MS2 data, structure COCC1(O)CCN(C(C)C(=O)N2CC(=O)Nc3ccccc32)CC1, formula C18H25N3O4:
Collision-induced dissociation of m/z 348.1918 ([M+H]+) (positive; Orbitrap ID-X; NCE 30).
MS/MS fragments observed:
122.0962	3	C8H12N+
154.1223	24	C9H16NO+
161.0707	5	C9H9N2O+
172.1329	100	C9H18NO2+
330.1810	3	C18H24N3O3+
348.1911	3	C18H26N3O4+
